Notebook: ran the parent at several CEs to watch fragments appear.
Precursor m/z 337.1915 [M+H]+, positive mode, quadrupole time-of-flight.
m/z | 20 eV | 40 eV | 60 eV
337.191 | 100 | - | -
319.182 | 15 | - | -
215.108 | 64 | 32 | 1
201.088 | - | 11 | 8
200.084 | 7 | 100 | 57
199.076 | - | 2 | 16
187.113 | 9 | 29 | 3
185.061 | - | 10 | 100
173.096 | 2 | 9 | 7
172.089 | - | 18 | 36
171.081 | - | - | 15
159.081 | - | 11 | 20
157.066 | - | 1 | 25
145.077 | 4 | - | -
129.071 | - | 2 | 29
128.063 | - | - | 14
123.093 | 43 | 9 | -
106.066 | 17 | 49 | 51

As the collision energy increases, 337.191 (C21H25N2O2+) gives way to 185.061 (C12H9O2+) as the dominant ion.
Exercise: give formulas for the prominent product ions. 319.182 C21H23N2O+, 215.108 C14H15O2+, 200.084 C13H12O2+, 199.076 C13H11O2+, 187.113 C13H15O+, 185.061 C12H9O2+, 172.089 C12H12O+, 171.081 C12H11O+. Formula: C21H24N2O2. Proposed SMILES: CC(NC(=O)C1CC12CCOc1cc(C)c(C)cc12)c1ccccn1.
